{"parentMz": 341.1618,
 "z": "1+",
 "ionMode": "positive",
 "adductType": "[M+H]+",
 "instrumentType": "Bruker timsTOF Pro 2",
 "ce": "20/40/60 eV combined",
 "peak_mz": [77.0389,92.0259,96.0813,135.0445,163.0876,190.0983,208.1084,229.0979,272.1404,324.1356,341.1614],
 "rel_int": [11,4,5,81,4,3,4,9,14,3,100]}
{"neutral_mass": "340.1535", "diagnostic_ions": "77.0389 = phenyl", "formula": "C18H20N4O3", "smiles": "COc1ccccc1-c1nc(C2CCN(Cc3ccon3)CC2)no1"}
